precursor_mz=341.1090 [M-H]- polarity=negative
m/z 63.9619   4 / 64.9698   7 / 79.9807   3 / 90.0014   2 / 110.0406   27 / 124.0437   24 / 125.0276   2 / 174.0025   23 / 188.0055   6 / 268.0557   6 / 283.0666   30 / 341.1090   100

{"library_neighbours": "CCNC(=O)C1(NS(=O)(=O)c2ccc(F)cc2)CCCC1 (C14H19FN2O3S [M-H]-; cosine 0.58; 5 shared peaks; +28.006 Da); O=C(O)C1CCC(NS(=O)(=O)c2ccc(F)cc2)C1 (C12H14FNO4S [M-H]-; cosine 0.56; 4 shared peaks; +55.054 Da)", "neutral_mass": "342.1162", "formula": "C14H19FN4O3S", "smiles": "CC(CO)NS(=O)(=O)c1cc(F)ccc1NCc1ccn(C)n1", "instrument": "Orbitrap ID-X", "collision_energy": "merged NCE 20/45/60"}
